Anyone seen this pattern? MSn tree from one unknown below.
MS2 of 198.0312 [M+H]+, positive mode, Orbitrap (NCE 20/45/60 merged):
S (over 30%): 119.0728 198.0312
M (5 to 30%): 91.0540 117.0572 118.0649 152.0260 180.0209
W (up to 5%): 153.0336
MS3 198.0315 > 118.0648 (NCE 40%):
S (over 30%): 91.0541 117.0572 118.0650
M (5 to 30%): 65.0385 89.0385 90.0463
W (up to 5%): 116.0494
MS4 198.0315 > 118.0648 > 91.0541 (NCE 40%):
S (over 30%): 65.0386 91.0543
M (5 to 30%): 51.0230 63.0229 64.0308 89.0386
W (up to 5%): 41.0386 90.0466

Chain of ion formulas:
C9H9ClNO2+ -(CHClO2)-> C8H8N+ -(CHN)-> C7H7+
1. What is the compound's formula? C9H8ClNO2
2. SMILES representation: O=C(O)c1cc2c(cc1Cl)NCC2
